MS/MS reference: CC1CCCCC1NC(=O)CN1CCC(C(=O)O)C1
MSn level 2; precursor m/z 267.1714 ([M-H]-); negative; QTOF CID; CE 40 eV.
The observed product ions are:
**dominant, above 30% of base peak** 169.134 [C9H17N2O-]
**intermediate, 5-30%** 126.056 [C6H8NO2-],223.182 [C13H23N2O-],267.171 [C14H23N2O3-]
**minor, below 5%** 181.131
